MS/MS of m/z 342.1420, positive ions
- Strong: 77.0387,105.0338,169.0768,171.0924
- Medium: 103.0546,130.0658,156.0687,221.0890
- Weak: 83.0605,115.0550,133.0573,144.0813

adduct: [M+H]+
formula: C19H17F2N3O
groups: amide, benzene ring, imidazole
smiles: O=C(NC(Cc1nccn1C(F)F)c1ccccc1)c1ccccc1
instrument: Bruker timsTOF Pro 2
collision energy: 60 eV
ccs: 181.6
